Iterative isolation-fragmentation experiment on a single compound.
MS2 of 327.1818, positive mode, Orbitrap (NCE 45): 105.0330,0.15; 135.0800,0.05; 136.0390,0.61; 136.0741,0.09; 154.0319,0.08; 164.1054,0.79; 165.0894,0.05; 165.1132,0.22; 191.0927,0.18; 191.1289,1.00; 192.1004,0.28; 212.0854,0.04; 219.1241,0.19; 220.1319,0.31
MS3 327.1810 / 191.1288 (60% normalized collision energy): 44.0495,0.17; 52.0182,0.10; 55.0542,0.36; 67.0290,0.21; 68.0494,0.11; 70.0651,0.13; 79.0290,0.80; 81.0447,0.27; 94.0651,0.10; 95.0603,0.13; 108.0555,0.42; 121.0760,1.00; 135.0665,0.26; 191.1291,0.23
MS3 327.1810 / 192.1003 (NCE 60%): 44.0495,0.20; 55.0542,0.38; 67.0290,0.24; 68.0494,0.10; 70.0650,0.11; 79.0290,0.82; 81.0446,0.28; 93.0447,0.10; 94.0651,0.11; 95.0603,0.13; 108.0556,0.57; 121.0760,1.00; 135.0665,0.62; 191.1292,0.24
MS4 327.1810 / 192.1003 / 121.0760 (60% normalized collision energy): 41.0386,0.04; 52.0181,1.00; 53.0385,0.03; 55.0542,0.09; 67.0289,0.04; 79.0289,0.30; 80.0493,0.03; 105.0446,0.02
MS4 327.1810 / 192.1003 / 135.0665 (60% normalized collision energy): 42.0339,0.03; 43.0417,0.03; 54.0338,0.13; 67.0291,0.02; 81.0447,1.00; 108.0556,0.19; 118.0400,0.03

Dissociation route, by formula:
C18H23N4O2+, minus C8H8O2 gives C10H15N4+
C18H23N4O2+, minus C9H11O gives C9H12N4O+, minus C3H5O gives C6H7N4+
Which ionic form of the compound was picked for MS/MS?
[M+H]+
Proposed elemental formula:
C18H22N4O2
In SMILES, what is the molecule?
Cc1cccc(OC(C)C(=O)Nc2cc(N3CCCC3)ncn2)c1
